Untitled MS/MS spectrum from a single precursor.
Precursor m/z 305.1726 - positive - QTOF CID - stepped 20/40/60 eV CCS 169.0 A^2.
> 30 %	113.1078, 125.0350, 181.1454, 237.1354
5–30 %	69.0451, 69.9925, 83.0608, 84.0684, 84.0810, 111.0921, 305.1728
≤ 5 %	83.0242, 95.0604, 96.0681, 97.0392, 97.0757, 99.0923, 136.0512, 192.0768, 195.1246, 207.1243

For [M+H]+ the neutral molecule weighs 305.1726 - 1.0073 = 304.1653.
10 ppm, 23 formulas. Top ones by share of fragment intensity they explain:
C14H20N6O2 +1.8 ppm, 97%
C11H21FN6O3 -2.0 ppm, 83%
C14H28N2OS2 +3.3 ppm, 71%
C12H25N4O3P -3.6 ppm, 81%
C11H24N6O2S -9.3 ppm, 81%
Going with C14H20N6O2 here - most fragments fit it, +1.8 ppm off, RDBE 8.
Taking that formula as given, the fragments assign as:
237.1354 C11H17N4O2+, loss of C3H4N2
181.1454 C9H17N4+, loss of C5H4N2O2
125.0350 C5H5N2O2+, loss of C9H16N4
113.1078 C6H13N2+, loss of C8H8N4O2
111.0921 C6H11N2+, loss of C8H10N4O2
84.0810 C5H10N+, loss of C9H11N5O2
84.0684 C4H8N2+, loss of C10H13N4O2
Top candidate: 4-ethyl-3-(1H-imidazol-2-yl)-N-(5-methyl-1,2-oxazol-3-yl)piperazine-1-carboxamide, C14H20N6O2, SMILES CCN1CCN(C(=O)Nc2cc(C)on2)CC1c1ncc[nH]1
